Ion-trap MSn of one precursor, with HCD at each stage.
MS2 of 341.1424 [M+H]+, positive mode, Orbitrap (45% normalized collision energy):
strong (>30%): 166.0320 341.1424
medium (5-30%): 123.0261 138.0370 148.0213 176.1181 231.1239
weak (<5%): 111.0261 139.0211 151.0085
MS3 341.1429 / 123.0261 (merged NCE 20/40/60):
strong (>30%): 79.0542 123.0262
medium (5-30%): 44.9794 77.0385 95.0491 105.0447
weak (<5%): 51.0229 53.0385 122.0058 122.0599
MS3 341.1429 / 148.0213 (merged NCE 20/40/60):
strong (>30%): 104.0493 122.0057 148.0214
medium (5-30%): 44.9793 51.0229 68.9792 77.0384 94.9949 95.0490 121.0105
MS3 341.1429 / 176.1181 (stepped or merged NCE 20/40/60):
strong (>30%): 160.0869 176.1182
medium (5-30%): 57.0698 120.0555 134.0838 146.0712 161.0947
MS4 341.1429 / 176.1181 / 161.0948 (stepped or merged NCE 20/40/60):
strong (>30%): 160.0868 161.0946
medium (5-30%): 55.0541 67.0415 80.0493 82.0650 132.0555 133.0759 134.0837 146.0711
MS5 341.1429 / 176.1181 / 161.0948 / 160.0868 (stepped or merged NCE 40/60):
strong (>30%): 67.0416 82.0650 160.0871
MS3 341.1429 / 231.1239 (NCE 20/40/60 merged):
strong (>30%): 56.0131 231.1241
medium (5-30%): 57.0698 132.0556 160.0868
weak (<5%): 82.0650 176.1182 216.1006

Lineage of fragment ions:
C18H21N4OS+, minus C11H14N4O gives C7H7S+
C18H21N4OS+, minus C10H15N3O gives C8H6NS+
C18H21N4OS+, minus C8H7NOS gives C10H14N3+, minus CH3 gives C9H11N3+, minus H gives C9H10N3+
C18H21N4OS+, minus C6H6S gives C12H15N4O+
FORMULA	C18H20N4OS
SMILES	CC(C)(C)c1cn2nc(C(=O)N3CCc4sccc4C3)ccc2n1
